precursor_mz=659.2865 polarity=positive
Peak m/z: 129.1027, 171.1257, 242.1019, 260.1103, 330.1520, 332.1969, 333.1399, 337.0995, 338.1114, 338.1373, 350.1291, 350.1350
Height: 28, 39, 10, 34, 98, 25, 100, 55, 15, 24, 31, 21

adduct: [2M+H]+
neutral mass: 329.1409
formula: C14H23N3O4S
smiles: N1(S(=O)(=O)c2cnn(C)c2C)CC(C)(C)OC2(CCOC2)C1
instrument: Bruker timsTOF Pro 2
collision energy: 40 eV
ccs: 242.6
